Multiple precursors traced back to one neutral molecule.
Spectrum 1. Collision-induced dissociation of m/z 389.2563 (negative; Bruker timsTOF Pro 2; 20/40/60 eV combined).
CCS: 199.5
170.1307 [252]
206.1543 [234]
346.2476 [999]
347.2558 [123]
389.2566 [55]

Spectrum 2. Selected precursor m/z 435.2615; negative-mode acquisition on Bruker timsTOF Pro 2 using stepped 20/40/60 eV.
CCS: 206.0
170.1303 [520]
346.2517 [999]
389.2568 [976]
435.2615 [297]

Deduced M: 390.2636 from 389.2563 as [M-H]-; 390.2633 from 435.2615 as [M+HCOO]-.
Question: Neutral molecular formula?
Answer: C21H34N4O3
Question: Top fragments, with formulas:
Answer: from the [M-H]- precursor, 347.2558 C20H33N3O2-; 346.2476 C20H32N3O2-; 206.1543 C13H20NO-; 170.1307 C8H16N3O-
Question: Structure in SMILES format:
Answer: C1C2CC3CC(C2)CC1(CC(=O)NCC(=O)NCC1CCCN(C(N)=O)C1)C3
